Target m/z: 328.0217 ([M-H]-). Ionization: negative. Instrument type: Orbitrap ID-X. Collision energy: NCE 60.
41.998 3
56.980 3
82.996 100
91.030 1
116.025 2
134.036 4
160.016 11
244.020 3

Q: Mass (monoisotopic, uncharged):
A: 329.0293
Q: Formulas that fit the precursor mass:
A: C15H11N3O2S2 (-0.9 ppm), C7H13ClFN7OS2 (-1.8 ppm), C15H8F5NS (-2.4 ppm); 48 CHNOPSFCl formulas within 5 ppm
Q: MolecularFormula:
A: C15H11N3O2S2
Q: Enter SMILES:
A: c1(NC(=O)c2cccs2)cccc(NC(=O)c2cccs2)n1
